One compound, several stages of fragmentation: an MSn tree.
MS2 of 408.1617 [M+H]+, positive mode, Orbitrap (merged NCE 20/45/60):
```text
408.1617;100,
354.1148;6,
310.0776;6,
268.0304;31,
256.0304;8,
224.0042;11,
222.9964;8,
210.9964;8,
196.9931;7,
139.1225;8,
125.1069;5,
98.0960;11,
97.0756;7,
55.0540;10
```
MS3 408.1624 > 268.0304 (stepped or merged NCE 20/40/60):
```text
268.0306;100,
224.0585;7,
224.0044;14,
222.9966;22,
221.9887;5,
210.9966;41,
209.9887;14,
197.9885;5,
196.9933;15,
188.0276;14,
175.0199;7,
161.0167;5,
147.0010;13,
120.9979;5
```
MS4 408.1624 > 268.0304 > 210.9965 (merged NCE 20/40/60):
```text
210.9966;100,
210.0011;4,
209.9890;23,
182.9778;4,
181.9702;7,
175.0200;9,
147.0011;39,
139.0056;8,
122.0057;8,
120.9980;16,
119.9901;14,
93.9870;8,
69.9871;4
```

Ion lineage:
C19H27ClN5OS+ -(C8H16N2)-> C11H11ClN3OS+
Formula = C19H26ClN5OS
Smiles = Clc1nc(N2CCOCC2)c2sc(CN3CCN(CC4CC4)CC3)cc2n1
